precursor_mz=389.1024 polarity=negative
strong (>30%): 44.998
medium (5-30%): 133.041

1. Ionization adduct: [M+HCOO]-
2. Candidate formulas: C17H17ClN4O2 (+0.6 ppm), C23H17FS (+2.0 ppm), C11H18F2N2O8 (+3.1 ppm); 47 CHNOPSFCl formulas within 5 ppm
3. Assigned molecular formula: C17H17ClN4O2
4. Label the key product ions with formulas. 133.041 C7H5N2O-
5. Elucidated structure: O=C(NCCn1cc(-c2ccoc2)cn1)NCc1ccc(Cl)cc1
6. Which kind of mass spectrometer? Orbitrap ID-X
7. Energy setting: NCE 60%
